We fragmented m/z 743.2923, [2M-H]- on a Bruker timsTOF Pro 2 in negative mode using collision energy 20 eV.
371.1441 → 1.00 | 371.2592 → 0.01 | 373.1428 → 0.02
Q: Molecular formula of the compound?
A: C20H24N2O3S
